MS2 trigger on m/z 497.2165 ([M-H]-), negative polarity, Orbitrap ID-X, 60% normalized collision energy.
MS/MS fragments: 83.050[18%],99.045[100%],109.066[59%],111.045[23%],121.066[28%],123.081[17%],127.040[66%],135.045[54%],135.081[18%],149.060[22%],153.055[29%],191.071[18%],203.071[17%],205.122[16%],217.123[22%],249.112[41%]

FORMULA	C28H34O8
GROUPS	lactone; ketone; alcohol
SMILES	CC=CC=CC(O)=C1C(=O)C2(C)C(=O)C(C)(O)C1C(C1(C)OC(=O)C(C)=C1O)C2C(=O)CCC=CC
NAME	Dihydrotrichotetronine
